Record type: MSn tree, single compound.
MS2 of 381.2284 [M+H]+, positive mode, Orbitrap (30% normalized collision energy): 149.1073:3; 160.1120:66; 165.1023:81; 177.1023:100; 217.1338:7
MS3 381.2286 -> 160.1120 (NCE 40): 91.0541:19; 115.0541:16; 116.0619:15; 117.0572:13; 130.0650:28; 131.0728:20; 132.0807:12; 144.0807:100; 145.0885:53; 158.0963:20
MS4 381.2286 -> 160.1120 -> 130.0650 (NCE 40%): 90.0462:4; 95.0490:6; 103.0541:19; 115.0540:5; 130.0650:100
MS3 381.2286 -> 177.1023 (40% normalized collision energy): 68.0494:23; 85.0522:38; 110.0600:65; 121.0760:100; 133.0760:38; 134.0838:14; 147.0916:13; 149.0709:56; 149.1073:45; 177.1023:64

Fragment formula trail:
C22H29N4O2+ -(C11H15N3O2)-> C11H14N+ -(C2H6)-> C9H8N+
C22H29N4O2+ -(C12H16N2O)-> C10H13N2O+
1. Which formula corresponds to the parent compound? C22H28N4O2
2. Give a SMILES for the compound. CN(C)c1ccc(C2(C(=O)NCc3cccnc3N3CCOCC3)CC2)cc1
